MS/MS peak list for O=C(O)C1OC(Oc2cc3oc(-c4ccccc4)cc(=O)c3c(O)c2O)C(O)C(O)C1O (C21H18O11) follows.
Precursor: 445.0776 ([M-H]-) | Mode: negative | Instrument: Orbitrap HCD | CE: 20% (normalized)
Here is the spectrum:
Big peaks (>30%): 269.044 [C15H9O5-]
Mid-size peaks (5-30%): 85.029 [C4H5O2-] 113.024 [C5H5O3-] 175.024 [C6H7O6-]
Small peaks (<5%): 59.013 [C2H3O2-] 95.013 [C5H3O2-] 103.003 [C3H3O4-]
